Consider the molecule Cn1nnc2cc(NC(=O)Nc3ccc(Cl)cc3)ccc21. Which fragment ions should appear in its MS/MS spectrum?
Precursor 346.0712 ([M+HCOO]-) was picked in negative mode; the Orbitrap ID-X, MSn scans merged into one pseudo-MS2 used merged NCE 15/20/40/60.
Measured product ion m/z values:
	mz=104.038 int=3 C6H4N2-
	mz=119.061 int=18 C7H7N2-
	mz=126.011 int=100 C6H5ClN-
	mz=147.068 int=27 C7H7N4-
	mz=300.066 int=39 C14H11ClN5O-
